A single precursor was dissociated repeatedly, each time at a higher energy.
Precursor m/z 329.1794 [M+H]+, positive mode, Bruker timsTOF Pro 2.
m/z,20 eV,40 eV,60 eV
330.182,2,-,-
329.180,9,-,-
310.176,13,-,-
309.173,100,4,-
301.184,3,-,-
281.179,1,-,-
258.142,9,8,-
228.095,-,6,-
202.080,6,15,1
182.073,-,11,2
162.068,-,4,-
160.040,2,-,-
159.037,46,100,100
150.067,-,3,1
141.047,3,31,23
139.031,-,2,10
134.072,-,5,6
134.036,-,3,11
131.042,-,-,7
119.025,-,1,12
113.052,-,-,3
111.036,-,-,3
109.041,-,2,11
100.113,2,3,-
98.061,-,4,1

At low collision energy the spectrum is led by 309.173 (C15H22FN4O2+); at high energy, 159.037 (C6H5F2N2O+) takes over.
Formula: C15H22F2N4O2
Smiles: CC(C)CN1CCN(C(=O)c2cnn(C)c2C(F)F)C(C)C1=O
